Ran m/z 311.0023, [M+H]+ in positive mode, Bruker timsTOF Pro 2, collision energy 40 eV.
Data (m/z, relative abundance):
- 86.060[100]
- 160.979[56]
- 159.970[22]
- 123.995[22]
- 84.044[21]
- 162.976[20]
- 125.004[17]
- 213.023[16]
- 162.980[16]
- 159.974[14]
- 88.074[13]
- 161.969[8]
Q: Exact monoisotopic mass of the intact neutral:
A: 309.9946
Q: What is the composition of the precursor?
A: C10H13Cl2N2O3S+
Q: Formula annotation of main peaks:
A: 213.023 C9H10ClN2S+, 159.970 C6H4Cl2N+, 123.995 C6H3ClN+, 88.074 C4H10NO+, 86.060 C4H8NO+, 84.044 C4H6NO+
Q: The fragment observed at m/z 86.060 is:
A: C4H8NO+
Q: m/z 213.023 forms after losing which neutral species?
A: CH3ClO3
Q: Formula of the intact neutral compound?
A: C10H12Cl2N2O3S
Q: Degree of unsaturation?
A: 5
Q: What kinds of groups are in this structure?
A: aniline nitrogen, sulfonamide, benzene ring, morpholine, aryl chloride
Q: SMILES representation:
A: O=S(=O)(Nc1cc(Cl)cc(Cl)c1)N1CCOCC1
